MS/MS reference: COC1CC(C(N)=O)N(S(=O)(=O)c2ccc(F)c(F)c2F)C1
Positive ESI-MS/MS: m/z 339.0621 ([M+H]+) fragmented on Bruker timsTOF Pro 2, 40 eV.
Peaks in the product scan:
```text
194.9731 / 100 C6H2F3O2S+
262.0150 / 49 C10H7F3NO2S+
147.0064 / 26
131.0115 / 15
159.0177 / 14
294.0407 / 4 C11H11F3NO3S+
```
CCS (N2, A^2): 164.4
